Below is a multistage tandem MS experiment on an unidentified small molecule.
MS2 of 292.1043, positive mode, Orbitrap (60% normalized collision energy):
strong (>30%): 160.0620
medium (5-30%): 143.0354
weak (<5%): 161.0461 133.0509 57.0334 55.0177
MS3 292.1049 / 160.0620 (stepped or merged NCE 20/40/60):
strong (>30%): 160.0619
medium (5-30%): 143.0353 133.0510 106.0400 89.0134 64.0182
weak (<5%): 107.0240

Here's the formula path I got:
C12H14N5O4+, minus C5H8O4 gives C7H6N5+
adduct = [M+H]+
formula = C12H13N5O4
smiles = N#Cc1cn(C2OC(CO)C(O)C2O)c2ncnc(N)c12
name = Toyocamycin
main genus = Streptomyces
